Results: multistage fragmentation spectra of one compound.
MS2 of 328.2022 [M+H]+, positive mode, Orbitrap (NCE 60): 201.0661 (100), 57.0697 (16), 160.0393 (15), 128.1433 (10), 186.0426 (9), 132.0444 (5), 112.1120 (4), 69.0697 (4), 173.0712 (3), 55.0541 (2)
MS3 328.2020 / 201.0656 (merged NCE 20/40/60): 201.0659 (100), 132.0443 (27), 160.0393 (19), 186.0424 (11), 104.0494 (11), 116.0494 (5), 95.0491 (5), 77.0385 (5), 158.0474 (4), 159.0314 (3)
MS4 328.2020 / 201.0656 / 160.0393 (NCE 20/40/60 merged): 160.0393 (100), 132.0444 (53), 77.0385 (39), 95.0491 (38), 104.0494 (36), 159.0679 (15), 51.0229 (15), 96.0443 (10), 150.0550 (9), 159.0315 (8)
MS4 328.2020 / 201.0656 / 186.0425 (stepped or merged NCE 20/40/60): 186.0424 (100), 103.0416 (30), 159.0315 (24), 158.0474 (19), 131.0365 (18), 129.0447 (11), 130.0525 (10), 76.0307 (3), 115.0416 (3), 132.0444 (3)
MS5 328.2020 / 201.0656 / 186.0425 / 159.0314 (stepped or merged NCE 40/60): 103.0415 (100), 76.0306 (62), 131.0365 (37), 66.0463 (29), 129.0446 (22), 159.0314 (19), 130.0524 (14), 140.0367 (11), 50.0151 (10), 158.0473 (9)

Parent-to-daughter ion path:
C19H26N3O2+, minus C8H17N gives C11H9N2O2+, minus C2H3N gives C9H6NO2+
C19H26N3O2+, minus C8H17N gives C11H9N2O2+, minus CH3 gives C10H6N2O2+, minus CHN gives C9H5NO2+
FORMULA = C19H25N3O2
SMILES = c1cc2ccc(NC(=O)N3CCC(C(C)(C)C)C3)cc2c(=O)n1C
